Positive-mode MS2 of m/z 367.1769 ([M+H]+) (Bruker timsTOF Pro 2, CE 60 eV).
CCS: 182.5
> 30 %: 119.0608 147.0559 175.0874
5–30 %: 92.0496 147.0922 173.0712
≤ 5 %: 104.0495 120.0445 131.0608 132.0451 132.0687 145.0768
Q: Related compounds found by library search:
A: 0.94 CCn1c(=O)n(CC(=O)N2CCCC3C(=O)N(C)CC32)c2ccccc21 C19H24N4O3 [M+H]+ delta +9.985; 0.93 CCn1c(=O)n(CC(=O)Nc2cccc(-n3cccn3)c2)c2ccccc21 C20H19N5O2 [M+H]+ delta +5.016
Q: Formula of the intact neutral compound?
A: C20H22N4O3
Q: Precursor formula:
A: C20H23N4O3+
Q: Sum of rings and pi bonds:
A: 12
Q: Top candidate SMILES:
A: CCNC(=O)c1cccc(NC(=O)Cn2c(=O)n(CC)c3ccccc32)c1
